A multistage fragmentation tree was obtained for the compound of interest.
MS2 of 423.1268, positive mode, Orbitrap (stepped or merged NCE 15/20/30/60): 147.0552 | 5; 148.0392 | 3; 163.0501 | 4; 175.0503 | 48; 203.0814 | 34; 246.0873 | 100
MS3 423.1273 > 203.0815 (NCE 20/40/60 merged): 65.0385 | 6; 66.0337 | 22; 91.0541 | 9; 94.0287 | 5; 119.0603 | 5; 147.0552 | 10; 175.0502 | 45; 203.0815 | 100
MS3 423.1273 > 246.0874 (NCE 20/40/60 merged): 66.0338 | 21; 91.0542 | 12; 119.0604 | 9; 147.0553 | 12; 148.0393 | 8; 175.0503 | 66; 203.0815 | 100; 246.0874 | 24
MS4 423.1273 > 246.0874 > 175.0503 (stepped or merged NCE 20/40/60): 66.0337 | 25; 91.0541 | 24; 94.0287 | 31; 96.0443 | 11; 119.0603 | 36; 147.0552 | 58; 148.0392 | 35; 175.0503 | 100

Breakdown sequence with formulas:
C19H18F3N4O4+ -(C8H7F3N2O2)-> C11H11N2O2+
C19H18F3N4O4+ -(C7H6F3NO)-> C12H12N3O3+ -(C3H5NO)-> C9H7N2O2+
Adduct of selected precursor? [M+H]+. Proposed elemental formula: C19H17F3N4O4. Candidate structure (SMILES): O=C(NCCCn1nc(-c2ccco2)ccc1=O)Nc1ccc(OC(F)(F)F)cc1.
